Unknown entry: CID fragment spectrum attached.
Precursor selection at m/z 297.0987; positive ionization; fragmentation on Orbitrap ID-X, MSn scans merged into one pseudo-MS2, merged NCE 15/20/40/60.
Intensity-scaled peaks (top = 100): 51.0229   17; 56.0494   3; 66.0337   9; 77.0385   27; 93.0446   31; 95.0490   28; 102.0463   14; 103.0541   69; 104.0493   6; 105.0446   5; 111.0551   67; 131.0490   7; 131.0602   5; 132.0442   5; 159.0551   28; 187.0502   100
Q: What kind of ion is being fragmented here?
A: [M+H]+
Q: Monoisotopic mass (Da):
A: 296.0909
Q: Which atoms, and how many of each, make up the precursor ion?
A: C15H13N4O3+
Q: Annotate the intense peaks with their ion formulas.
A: 187.0502 C10H7N2O2+; 159.0551 C9H7N2O+; 131.0602 C8H7N2+; 111.0551 C5H7N2O+; 105.0446 C6H5N2+; 93.0446 C5H5N2+; 77.0385 C6H5+; 66.0337 C4H4N+
Q: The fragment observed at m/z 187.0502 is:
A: C10H7N2O2+
Q: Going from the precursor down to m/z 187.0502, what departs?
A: C5H6N2O
Q: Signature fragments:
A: 77.0385 = phenyl
Q: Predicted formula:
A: C15H12N4O3
Q: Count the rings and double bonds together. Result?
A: 12
Q: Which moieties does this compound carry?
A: amide, benzene ring, pyridine
Q: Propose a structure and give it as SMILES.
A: O=C(Cc1n[nH]c(=O)c2ccccc12)Nc1ccc[nH]c1=O
